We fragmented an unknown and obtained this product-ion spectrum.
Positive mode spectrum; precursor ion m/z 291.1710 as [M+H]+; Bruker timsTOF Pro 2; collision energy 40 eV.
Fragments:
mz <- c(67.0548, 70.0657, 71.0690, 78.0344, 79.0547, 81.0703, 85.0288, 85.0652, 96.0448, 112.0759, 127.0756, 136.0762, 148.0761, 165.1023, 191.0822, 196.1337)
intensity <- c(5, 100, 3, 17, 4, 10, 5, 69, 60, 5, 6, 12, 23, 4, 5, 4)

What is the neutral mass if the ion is [M+H]+? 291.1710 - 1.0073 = 290.1637 Da.
10 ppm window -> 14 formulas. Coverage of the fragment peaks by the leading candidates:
C9H22N8OS 0.0 ppm, 89%
C13H23FN2O4 -1.6 ppm, 81%
C16H22N2O3 +2.3 ppm, 99%
C10H23N6O2P +5.9 ppm, 91%
C9H19FN8O2 +7.7 ppm, 92%
Selected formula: C16H22N2O3 (error +2.3 ppm, RDBE 7).
Peak-by-peak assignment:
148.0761 C9H10NO+, loss of C7H13NO2
96.0448 C5H6NO+, loss of C11H17NO2
85.0652 C5H9O+, loss of C11H14N2O2
78.0344 C5H4N+, loss of C11H19NO3
70.0657 C4H8N+, loss of C12H15NO3; pyrrolinium (proline/pyrrolidine immonium)
Fragment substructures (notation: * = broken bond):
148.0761 *CCC(C*)Oc1ccccn1
96.0448 *Oc1ccccn1
85.0652 *C1CCCCO1
78.0344 *c1ccccn1
Top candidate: 2-(oxan-2-yl)-1-[3-(pyridin-2-yloxy)pyrrolidin-1-yl]ethan-1-one, C16H22N2O3, SMILES O=C(CC1CCCCO1)N1CCC(Oc2ccccn2)C1
